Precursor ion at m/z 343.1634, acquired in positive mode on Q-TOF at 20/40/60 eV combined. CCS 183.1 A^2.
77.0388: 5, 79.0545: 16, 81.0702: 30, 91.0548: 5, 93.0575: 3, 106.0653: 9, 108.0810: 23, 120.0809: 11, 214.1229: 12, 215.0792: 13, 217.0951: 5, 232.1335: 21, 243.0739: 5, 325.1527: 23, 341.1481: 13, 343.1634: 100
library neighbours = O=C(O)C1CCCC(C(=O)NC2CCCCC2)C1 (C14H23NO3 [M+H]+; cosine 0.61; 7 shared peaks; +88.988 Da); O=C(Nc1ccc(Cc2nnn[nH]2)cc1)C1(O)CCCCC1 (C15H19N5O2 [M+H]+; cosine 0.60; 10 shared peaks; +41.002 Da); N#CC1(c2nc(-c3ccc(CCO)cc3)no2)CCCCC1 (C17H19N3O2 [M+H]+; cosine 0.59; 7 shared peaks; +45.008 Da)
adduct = [M+H]+
neutral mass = 342.1555
candidate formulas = C17H21F3N2O2 (+1.8 ppm), C13H23N6O3P (-2.3 ppm), C7H19F5N8O2 (+3.0 ppm), C15H32ClO2PS (+3.5 ppm), C15H26N4OS2 (+3.9 ppm); 55 CHNOPSFCl formulas within 10 ppm
formula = C17H21F3N2O2
fragments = 325.1527 C17H20F3N2O+; 232.1335 C14H18NO2+; 108.0810 C7H10N+; 81.0702 C6H9+; 79.0545 C6H7+
groups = amide; alcohol; tertiary amine; benzene ring; trifluoromethyl
smiles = O=C(Nc1cccc2c1CN(CC(F)(F)F)C2)C1CCC(O)CC1
